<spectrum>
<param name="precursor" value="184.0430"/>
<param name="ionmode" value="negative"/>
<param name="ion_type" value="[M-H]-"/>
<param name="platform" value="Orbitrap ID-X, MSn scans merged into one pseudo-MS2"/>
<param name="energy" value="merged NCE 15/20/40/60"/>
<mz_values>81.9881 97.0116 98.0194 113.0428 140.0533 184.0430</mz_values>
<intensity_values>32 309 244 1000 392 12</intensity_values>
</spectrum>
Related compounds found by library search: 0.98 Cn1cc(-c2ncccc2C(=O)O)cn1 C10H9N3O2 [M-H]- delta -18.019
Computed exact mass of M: 185.0510
Candidate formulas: C5H9F2NO4 (+1.7 ppm), C8H11NO2S (-4.2 ppm)
What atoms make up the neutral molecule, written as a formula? C8H11NO2S
Formula, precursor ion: C8H10NO2S-
Losses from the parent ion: CO2 (carbon dioxide) to 140.0533
Annotated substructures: carboxylic acid, thiazole
Report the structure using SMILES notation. CC(C)(C)c1ncsc1C(=O)O
